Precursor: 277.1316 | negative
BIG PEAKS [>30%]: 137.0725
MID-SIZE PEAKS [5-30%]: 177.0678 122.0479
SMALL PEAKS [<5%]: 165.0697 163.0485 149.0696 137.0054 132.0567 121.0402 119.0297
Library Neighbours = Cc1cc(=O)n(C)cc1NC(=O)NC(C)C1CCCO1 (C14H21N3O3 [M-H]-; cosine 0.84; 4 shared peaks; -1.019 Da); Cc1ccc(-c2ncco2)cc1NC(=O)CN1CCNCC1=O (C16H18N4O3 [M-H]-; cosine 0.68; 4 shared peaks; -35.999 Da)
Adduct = [M-H]-
Formula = C13H18N4O3
Smiles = COC(C)c1noc(Cn2cnc(C(C)C)cc2=O)n1
Instrument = Bruker timsTOF Pro 2
Collision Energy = 40 eV
Ccs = 170.8
